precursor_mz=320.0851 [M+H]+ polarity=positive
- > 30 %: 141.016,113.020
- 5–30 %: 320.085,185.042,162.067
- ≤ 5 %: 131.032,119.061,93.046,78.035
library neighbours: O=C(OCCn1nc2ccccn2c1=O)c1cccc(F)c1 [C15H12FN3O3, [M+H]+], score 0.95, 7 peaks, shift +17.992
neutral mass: 319.0768
formula: C15H11F2N3O3
fragments: 185.042 C9H7F2O2+, 141.016 C7H3F2O+, 113.020 C6H3F2+
smiles: O=C(OCCn1nc2ccccn2c1=O)c1ccc(F)c(F)c1
instrument: Bruker timsTOF Pro 2
collision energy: stepped 20/40/60 eV
ccs: 169.5
